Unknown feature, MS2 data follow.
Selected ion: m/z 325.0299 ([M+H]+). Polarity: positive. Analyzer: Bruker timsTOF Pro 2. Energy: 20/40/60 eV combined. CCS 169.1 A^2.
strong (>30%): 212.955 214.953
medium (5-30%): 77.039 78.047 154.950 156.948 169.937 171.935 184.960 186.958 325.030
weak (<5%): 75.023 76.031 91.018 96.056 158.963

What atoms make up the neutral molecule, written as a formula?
C12H13BrN4O2
Compound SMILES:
c1(CNC(=O)c2ccc(OC)c(Br)c2)ncnn1C
